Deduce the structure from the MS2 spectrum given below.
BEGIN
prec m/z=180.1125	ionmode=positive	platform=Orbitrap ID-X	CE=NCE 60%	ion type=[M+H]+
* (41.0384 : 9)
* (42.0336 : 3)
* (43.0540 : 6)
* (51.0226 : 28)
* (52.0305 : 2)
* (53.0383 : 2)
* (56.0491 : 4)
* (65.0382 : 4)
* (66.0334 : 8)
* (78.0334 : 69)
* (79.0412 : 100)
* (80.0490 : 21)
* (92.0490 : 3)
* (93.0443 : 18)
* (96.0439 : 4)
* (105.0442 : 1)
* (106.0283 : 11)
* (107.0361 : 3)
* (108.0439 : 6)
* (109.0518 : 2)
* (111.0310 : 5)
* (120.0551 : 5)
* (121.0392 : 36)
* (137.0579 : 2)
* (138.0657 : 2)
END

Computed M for [M+H]+: 180.1125 - 1.0073 = 179.1052
Tolerance 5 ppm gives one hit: C9H13N3O, mass error -3.6 ppm, RDBE 5.
Annotated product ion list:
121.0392 C6H5N2O+, loss of C3H9N
93.0443 C5H5N2+, loss of C4H9NO
80.0490 C5H6N+, loss of C4H8N2O
79.0412 C5H5N+, loss of C4H9N2O
78.0334 C5H4N+, loss of C4H10N2O
Substructures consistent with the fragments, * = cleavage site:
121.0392 *NC(=O)c1ccncc1
80.0490 *c1ccncc1
79.0412 *c1ccncc1
78.0334 *c1ccncc1
The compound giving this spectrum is iproniazid, C9H13N3O, SMILES CC(C)NNC(=O)c1ccncc1.
